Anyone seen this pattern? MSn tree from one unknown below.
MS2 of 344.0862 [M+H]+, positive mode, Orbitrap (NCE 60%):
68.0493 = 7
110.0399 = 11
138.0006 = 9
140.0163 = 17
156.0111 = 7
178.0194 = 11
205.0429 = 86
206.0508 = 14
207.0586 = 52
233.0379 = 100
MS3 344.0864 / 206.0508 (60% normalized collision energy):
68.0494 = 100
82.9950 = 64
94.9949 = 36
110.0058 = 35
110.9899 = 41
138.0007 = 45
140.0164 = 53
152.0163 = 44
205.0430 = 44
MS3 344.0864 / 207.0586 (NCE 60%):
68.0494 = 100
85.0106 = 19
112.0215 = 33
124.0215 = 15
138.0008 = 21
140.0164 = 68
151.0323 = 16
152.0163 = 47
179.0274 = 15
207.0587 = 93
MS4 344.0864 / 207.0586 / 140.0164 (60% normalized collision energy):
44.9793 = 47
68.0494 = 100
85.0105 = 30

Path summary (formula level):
C17H15FN3O2S+, minus C7H5FNO gives C10H10N2OS+
C17H15FN3O2S+, minus C7H4FNO gives C10H11N2OS+
Which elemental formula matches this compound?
C17H14FN3O2S
What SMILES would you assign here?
Cc1c(C(=O)Nc2ccc(F)cc2)sc2nc3n(c(=O)c12)CCC3
